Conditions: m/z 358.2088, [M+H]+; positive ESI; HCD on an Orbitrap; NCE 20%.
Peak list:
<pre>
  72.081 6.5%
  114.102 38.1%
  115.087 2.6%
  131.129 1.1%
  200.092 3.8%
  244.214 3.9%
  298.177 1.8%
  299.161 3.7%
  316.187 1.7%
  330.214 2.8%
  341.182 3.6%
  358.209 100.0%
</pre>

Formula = C15H27N5O5
Smiles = CC(C)CC(NC(=O)C1OC1C(=O)O)C(=O)NCCCCN=C(N)N
